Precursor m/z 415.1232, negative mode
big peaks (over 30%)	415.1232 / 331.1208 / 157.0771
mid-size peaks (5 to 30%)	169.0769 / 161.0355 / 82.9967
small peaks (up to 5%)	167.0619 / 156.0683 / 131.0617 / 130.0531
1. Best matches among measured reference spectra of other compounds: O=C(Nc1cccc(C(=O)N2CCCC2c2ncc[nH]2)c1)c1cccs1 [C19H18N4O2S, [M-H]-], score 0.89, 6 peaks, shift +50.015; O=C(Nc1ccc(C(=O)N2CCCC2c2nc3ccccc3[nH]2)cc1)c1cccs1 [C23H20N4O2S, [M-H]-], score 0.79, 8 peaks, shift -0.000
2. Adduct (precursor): [M-H]-
3. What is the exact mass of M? 416.1307
4. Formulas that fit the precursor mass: C14H24Cl2F2N6O2 (-0.3 ppm), C23H20N4O2S (-0.5 ppm), C15H19ClF2N8O2 (+4.1 ppm), C18H26ClFN4S2 (+8.0 ppm); 207 CHNOPSFCl formulas within 10 ppm
5. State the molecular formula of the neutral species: C23H20N4O2S
6. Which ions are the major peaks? 331.1208 C19H15N4O2-; 169.0769 C11H9N2-; 161.0355 C8H5N2O2-; 157.0771 C10H9N2-; 131.0617 C8H7N2-; 82.9967 C4H3S-
7. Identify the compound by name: N-{3-[2-(1H-1,3-benzodiazol-2-yl)pyrrolidine-1-carbonyl]phenyl}thiophene-2-carboxamide
8. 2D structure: O=C(Nc1cccc(C(=O)N2CCCC2c2nc3ccccc3[nH]2)c1)c1cccs1
9. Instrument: Bruker timsTOF Pro 2
10. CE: stepped 20/40/60 eV
11. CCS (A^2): 199.4
